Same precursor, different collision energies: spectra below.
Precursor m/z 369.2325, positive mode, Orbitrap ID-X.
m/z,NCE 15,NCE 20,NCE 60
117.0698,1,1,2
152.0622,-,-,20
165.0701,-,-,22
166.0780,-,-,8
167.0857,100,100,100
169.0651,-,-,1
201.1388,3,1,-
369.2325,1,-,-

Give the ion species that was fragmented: [M+H]+
Annotate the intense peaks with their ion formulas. 167.0857 C13H11+; 165.0701 C13H9+
Chemical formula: C26H28N2
Into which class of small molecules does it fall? Diphenylmethanes
Which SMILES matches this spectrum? C(=Cc1ccccc1)CN1CCN(C(c2ccccc2)c2ccccc2)CC1
Exam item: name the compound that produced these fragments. cinnarizine
